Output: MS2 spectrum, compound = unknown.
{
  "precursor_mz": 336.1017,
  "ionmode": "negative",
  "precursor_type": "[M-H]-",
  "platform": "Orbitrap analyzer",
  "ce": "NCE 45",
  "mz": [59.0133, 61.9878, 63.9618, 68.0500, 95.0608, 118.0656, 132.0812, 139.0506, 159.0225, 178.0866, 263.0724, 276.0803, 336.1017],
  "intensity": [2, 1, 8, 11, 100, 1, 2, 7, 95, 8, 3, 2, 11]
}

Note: [M-H]- assumed; M = 336.1017 + 1.0073 = 337.1090 Da.
35 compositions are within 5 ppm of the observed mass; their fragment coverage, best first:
C9H20N7O3PS +1.1 ppm, 100%
C15H19N3O4S -1.9 ppm, 100%
C10H20ClN7O2S +0.6 ppm, 99%
C13H13F2N7O2 -2.7 ppm, 96%
Equal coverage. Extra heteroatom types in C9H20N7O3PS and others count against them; C15H19N3O4S stands (-1.9 ppm, RDBE 8).
Fragment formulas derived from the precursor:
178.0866 C10H12NO2-, loss of C5H6N2O2S
159.0225 C5H7N2O2S-, loss of C10H11NO2
95.0608 C5H7N2-, loss of C10H11NO4S
63.9618 O2S-, loss of C15H18N3O2
Cleaved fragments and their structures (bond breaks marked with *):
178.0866 *Nc1ccc(CCCC(=O)O)cc1
159.0225 *S(=O)(=O)c1c(C)cnn1C
95.0608 *c1c(C)cnn1C
With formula C15H19N3O4S, the structure that explains the spectrum is Cc1cnn(C)c1S(=O)(=O)Nc1ccc(CCCC(=O)O)cc1.
